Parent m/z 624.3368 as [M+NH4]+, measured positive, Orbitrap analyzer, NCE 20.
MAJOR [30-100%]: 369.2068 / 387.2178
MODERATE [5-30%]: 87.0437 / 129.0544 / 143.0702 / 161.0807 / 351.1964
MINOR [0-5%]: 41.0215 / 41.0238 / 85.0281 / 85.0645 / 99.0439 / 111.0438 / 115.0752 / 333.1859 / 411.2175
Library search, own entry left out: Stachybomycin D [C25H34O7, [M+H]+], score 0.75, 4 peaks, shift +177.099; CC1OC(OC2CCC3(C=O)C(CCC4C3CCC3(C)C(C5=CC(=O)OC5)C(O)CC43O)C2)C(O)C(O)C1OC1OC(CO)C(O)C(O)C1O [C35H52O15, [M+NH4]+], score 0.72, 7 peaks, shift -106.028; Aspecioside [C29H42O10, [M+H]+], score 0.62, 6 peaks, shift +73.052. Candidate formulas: C33H47FO7S (+0.5 ppm), C32H46O11 (-1.7 ppm), C26H50ClF3N4O2S2 (+2.3 ppm), C22H46F3N8O4PS (-3.7 ppm), C28H49F2N4O2PS2 (+4.5 ppm); 230 CHNOPSFCl formulas within 5 ppm. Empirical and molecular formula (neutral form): C32H46O11. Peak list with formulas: 387.2178 C23H31O5+; 369.2068 C23H29O4+; 143.0702 C7H11O3+. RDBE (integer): 10. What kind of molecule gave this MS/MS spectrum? Steroidal glycosides. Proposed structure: COC1C(O)C(C)OC(OC2C=C3C(OC(C)=O)CC4(O)C(CCC5(C)C(C6=CC(=O)OC6)CCC54O)C3(C)CC2)C1O.
